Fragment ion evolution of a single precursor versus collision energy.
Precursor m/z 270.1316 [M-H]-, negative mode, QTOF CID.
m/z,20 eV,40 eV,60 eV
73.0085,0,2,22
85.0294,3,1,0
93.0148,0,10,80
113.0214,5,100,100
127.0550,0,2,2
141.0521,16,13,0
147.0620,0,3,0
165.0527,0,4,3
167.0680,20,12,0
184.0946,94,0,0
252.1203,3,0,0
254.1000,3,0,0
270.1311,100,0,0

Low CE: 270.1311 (C14H18F2NO2-) most intense. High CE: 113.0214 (C6H3F2-) most intense.
Write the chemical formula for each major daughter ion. 184.0946 C10H12F2N-; 167.0680 C10H9F2-; 141.0521 C8H7F2-; 113.0214 C6H3F2-; 93.0148 C6H2F-; 73.0085 C6H-
Best-fit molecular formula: C14H19F2NO2
What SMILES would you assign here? CC(CCc1ccc(F)c(F)c1)NC(=O)C(C)(C)O
What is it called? N-[4-(3,4-difluorophenyl)butan-2-yl]-2-hydroxy-2-methylpropanamide
